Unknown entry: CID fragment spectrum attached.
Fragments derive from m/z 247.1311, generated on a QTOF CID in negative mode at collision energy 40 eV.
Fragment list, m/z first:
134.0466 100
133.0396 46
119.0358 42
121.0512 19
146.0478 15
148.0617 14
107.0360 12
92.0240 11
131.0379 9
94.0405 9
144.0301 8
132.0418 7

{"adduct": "[M-H]-", "neutral_mass": "248.1386", "precursor_ion": "C11H15N6O-", "formula": "C11H16N6O", "smiles": "C(C(=O)NC(C)CC)n1cnc2c(N)ncnc21"}
